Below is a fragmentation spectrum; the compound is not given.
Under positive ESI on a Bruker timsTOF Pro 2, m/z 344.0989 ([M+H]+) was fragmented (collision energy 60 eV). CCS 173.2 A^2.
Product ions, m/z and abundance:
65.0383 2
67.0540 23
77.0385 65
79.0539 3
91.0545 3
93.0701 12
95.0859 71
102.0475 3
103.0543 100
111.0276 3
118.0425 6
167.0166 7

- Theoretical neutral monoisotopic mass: 343.0912
- Which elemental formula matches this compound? C15H21NO4S2
- Double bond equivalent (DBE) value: 6
- Functional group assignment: secondary amine, benzene ring
- Structure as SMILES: C1CC(C(C)NC2CS(=O)(=O)c3ccccc32)CCS1(=O)=O
